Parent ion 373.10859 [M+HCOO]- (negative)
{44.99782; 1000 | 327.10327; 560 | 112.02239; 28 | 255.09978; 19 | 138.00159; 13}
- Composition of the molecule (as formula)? C15H16N6OS
- Name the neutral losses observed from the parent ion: CH2O2 (formic acid from the adduct) to 327.10327
- Output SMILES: Cn1nc(-c2cnccn2)cc1CNC(=O)NCc1cccs1
- Which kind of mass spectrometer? Orbitrap ID-X
- CE: 20% (normalized)
